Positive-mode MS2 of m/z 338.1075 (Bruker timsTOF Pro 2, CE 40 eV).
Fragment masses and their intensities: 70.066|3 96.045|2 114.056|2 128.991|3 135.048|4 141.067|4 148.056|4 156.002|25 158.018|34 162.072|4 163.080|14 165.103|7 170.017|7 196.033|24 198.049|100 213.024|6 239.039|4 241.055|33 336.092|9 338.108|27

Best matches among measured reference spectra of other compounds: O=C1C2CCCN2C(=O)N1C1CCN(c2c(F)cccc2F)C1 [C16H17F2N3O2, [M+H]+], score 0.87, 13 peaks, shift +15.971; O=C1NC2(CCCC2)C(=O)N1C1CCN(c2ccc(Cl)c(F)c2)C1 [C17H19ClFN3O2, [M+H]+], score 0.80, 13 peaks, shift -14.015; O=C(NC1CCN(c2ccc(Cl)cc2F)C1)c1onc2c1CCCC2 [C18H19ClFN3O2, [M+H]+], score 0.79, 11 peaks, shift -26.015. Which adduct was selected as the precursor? [M+H]+. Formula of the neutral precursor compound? C16H17ClFN3O2. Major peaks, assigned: 241.055 C11H11ClFN2O+, 198.049 C10H10ClFN+, 158.018 C7H6ClFN+. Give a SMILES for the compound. O=C1C2CCCN2C(=O)N1C1CCN(c2ccc(F)c(Cl)c2)C1.
